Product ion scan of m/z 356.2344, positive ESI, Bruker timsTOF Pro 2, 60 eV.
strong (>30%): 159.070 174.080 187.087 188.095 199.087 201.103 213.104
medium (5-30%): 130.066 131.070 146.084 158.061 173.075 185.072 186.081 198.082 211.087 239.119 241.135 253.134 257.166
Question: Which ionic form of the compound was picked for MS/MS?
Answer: [M+H]+
Question: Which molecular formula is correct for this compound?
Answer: C21H29N3O2
Question: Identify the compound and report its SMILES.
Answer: c1nc2c(OC)cccc2c(N2CCCC(CNC(=O)CCC)C2)c1C
Question: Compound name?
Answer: N-{[1-(8-methoxy-3-methylquinolin-4-yl)piperidin-3-yl]methyl}butanamide
